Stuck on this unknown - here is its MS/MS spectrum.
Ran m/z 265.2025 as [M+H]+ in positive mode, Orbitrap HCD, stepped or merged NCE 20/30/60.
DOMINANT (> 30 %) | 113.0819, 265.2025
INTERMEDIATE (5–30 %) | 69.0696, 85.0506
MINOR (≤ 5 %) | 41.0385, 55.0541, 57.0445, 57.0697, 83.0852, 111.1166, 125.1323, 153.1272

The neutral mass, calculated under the [M+H]+ assumption, is 265.2025 - 1.0073 = 264.1952 Da.
Within 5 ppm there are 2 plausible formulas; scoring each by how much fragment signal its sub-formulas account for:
C14H24N4O +0.8 ppm, 100%
C11H25FN4O2 -3.5 ppm, 23%
C14H24N4O is favoured by the fragmentation data (+0.8 ppm; RDBE 5).
Fragment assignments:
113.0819 C4H9N4+, loss of C10H16O
111.1166 C8H15+, loss of C6H10N4O
85.0506 C2H5N4+, loss of C12H20O
69.0696 C5H9+, loss of C9H16N4O
55.0541 C4H7+, loss of C10H18N4O
Annotated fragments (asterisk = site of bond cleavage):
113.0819 *Nc1nncn1CC
111.1166 *C1CCCCC1(C)C
85.0506 *Nc1nncn1*
69.0696 *CCC(*)(C)C
The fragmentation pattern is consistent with CCn1cnnc1NC(=O)CC1CCCCC1(C)C, formula C14H24N4O.
